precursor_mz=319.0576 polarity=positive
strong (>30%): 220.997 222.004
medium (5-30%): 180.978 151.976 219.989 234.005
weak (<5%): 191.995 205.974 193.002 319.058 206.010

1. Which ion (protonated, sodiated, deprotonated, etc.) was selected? [M+H]+
2. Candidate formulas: C15H14N2O2S2 (+2.1 ppm), C10H9F3N6OS (-2.3 ppm), C13H11N4O4P (-4.6 ppm), C17H12F2O2S (-7.2 ppm); 86 CHNOPSFCl formulas within 10 ppm
3. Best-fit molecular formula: C15H14N2O2S2
4. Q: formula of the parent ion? C15H15N2O2S2+
5. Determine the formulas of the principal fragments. 234.005 C11H8NOS2+; 222.004 C10H8NOS2+; 220.997 C10H7NOS2+; 219.989 C10H6NOS2+; 191.995 C9H6NS2+
6. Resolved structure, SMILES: C=CCNC(=O)COc1cc2sc(C)nc2c2sccc12
7. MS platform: Bruker timsTOF Pro 2
8. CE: 40 eV
9. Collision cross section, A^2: 176.4
